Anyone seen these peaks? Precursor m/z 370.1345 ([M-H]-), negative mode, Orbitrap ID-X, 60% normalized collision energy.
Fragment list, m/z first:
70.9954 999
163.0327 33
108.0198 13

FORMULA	C18H21N5O2S
RDBE	11
GROUPS	amide; pyrazole; thiazole
SMILES	O1CCCCC1Cn1cc(NC(=O)c2sc(-n3cccc3)nc2C)cn1
